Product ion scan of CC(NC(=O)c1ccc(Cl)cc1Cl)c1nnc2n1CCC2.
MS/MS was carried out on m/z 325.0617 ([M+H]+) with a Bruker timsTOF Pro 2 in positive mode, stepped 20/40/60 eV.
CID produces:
325.062	999
282.021	87
172.957	820
144.961	209
136.088	421
110.072	193
108.985	48
108.057	50
